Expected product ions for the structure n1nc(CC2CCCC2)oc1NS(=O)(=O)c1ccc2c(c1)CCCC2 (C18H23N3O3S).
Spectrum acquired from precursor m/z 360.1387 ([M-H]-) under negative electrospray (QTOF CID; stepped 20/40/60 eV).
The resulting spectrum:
```text
103.9689 = 4
131.0865 = 5 C10H11-
143.0613 = 3
165.0905 = 5
171.0933 = 5
195.0487 = 45 C10H11O2S-
235.0551 = 100
360.1390 = 97 C18H22N3O3S-
```
Ion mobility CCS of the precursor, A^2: 191.2
